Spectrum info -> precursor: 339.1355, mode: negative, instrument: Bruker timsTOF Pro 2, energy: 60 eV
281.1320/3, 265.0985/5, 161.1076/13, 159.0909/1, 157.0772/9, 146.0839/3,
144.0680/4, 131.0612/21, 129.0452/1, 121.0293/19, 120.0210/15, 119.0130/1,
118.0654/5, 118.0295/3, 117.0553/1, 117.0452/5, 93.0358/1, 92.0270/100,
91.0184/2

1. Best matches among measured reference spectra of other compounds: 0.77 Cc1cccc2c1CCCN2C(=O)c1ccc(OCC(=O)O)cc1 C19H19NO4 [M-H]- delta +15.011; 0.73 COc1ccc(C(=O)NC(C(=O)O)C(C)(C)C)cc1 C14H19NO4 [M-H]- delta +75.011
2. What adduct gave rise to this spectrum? [M-H]-
3. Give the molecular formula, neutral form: C19H20N2O4
4. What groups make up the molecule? carboxylic acid, amide, aniline nitrogen, benzene ring
5. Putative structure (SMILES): CN1CCCN(C(=O)c2ccc(OCC(=O)O)cc2)c2ccccc21
